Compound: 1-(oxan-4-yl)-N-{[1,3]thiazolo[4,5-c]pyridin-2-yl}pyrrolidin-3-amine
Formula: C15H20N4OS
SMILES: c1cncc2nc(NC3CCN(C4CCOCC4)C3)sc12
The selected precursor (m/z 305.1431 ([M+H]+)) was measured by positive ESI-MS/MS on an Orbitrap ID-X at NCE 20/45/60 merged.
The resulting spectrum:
43.018; 3 C2H3O+ | 55.054; 6 C4H7+ | 57.070; 4 C4H9+ | 67.054; 8 C5H7+ | 68.049; 2 C4H6N+ | 70.065; 15 C4H8N+ | 82.065; 9 C5H8N+ | 84.081; 3 C5H10N+ | 110.096; 7 C7H12N+ | 137.017; 3 C6H5N2S+ | 152.028; 4 C6H6N3S+ | 176.028; 7 C8H6N3S+ | 192.059; 3 C9H10N3S+ | 204.059; 4 C10H10N3S+ | 221.086; 3 C10H13N4S+ | 305.143; 100 C15H21N4OS+
